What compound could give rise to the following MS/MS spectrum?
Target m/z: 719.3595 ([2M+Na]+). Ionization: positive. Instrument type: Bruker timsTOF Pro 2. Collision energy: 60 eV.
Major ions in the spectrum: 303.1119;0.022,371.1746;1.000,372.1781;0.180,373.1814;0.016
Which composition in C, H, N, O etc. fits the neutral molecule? C19H25FN2O3
Suggested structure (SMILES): NC(=O)C1CC(F)CN1C(=O)CCc1cccc(OC2CCCC2)c1
